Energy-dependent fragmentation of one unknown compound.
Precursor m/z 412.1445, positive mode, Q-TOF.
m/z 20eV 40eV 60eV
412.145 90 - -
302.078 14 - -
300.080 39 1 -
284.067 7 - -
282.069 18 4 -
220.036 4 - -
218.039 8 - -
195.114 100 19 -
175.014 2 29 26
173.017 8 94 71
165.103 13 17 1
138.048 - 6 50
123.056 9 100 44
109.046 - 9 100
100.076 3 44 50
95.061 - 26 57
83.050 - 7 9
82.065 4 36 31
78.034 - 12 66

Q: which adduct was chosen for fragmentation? [M+H]+. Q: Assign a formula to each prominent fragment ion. 300.080 C14H16ClFNO3+; 282.069 C14H14ClFNO2+; 173.017 C8H7ClFO+; 109.046 C7H6F+; 100.076 C5H10NO+; 82.065 C5H8N+; 78.034 C5H4N+. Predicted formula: C19H23ClFN3O4. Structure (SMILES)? CC(Oc1ccc(F)cc1Cl)C(=O)NC1(c2nc(C(C)C)no2)CCOCC1. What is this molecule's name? 2-(2-chloro-4-fluorophenoxy)-N-{4-[3-(propan-2-yl)-1,2,4-oxadiazol-5-yl]oxan-4-yl}propanamide.
